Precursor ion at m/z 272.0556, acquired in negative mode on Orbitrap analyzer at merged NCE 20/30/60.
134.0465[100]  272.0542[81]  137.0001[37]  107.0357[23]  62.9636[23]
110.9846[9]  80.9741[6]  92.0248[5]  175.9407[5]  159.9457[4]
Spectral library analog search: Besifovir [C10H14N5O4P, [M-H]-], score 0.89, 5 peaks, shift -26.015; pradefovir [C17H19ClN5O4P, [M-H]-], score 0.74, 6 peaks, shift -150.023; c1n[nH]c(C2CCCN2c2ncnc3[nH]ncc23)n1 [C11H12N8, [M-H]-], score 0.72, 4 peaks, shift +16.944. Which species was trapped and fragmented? [M-H]-. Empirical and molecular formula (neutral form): C8H12N5O4P. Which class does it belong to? Organoheterocyclic compounds > Imidazopyrimidines > Purines and purine derivatives. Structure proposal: Nc1ncnc2c1ncn2CCOCP(=O)(O)O. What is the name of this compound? Adefovir.
